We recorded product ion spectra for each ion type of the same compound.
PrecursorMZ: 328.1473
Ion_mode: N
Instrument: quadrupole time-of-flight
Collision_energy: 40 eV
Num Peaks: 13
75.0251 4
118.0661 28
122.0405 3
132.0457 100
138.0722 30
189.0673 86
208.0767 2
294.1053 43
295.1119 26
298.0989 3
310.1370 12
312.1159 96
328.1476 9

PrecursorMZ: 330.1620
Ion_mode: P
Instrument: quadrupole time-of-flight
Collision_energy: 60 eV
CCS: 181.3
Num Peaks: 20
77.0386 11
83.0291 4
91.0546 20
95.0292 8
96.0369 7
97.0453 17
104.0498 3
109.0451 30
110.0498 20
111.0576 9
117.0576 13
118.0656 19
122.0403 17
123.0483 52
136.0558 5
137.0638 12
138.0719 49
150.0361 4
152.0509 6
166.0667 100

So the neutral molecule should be 329.1546 from 328.1473 as [M-H]-, 329.1547 from 330.1620 as [M+H]+.
{"formula": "C18H20FN3O2", "fragments": "from the [M-H]- precursor, 312.1159 C17H15FN3O2-, 294.1053 C17H13FN3O-, 189.0673 C10H9N2O2-, 138.0722 C8H9FN-, 132.0457 C8H6NO-", "name": "3-[4-(dimethylamino)-3-fluorobenzamido]-N,4-dimethylbenzamide", "smiles": "CNC(=O)c1ccc(C)c(NC(=O)c2ccc(N(C)C)c(F)c2)c1"}
